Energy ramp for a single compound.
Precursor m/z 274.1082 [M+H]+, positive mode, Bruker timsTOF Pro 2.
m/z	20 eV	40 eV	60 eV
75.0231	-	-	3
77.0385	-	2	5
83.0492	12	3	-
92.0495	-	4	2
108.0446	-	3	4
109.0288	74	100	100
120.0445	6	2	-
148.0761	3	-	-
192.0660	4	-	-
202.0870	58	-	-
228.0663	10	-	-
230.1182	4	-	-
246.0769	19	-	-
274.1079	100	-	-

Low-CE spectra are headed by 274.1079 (C15H16NO4+); high-CE spectra are headed by 109.0288 (C6H5O2+).
FRAGMENTS: 246.0769 C13H12NO4+, 202.0870 C12H12NO2+, 109.0288 C6H5O2+, 83.0492 C5H7O+
FORMULA: C15H15NO4
SMILES: CCOC(=O)c1ccc(NC(=O)c2ccc(C)o2)cc1
NAME: ethyl 4-(5-methylfuran-2-amido)benzoate
